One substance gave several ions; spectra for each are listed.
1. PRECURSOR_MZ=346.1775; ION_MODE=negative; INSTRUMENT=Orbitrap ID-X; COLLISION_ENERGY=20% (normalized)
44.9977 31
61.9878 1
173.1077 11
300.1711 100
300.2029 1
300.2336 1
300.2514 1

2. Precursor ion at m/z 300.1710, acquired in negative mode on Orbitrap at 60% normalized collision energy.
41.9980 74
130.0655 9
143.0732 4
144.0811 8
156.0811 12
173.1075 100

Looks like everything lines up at 301.1793 from 346.1775 as [M+HCOO]-; 301.1783 from 300.1710 as [M-H]- neutral.
1. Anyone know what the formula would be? C17H23N3O2
2. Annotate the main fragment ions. from the [M-H]- precursor, 173.1075 C11H13N2-, 156.0811 C11H10N-, 144.0811 C10H10N-, 130.0655 C9H8N-, 41.9980 CNO-
3. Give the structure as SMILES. Cc1cccc2[nH]cc(CCNC(=O)NC3CCOCC3)c12
